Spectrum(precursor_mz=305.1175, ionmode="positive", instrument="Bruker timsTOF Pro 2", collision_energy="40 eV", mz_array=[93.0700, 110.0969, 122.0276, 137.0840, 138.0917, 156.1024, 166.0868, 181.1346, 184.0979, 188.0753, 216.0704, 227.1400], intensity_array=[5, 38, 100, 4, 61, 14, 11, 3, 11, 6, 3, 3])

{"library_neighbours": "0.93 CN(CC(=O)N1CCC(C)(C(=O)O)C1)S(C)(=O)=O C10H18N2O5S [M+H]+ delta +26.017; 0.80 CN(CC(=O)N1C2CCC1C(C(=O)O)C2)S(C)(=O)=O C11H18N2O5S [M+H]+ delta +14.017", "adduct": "[M+H]+", "candidate_formulas": "C7H15F3N6O4 (-1.5 ppm), C12H20N2O5S (+3.1 ppm), C18H15F3O (+9.0 ppm), C15H22F2S2 (-9.5 ppm); 50 CHNOPSFCl formulas within 10 ppm", "formula": "C12H20N2O5S", "fragments": "184.0979 C9H14NO3+, 156.1024 C8H14NO2+, 138.0917 C8H12NO+, 122.0276 C3H8NO2S+, 110.0969 C7H12N+", "rdbe": "4", "smiles": "CN(CC(=O)N1CC2CCCC2(C(=O)O)C1)S(C)(=O)=O", "name": "(3aS,6aR)-2-[2-(N-methylmethanesulfonamido)acetyl]-octahydrocyclopenta[c]pyrrole-3a-carboxylic acid"}
